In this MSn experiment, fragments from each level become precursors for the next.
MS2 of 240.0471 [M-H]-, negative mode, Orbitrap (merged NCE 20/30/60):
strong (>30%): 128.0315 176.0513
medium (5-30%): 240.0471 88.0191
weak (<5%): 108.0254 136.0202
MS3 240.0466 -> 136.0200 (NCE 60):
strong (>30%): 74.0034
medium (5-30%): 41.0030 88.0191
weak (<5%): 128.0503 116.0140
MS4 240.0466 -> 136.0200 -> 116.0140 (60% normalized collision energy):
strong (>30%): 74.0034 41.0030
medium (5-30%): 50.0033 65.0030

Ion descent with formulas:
C11H8F2NO3- -(C4H5FO2)-> C7H3FNO- -(FH)-> C7H2NO-
FORMULA: C11H9F2NO3
SMILES: O=C(O)C1(C(=O)Nc2c(F)cccc2F)CC1
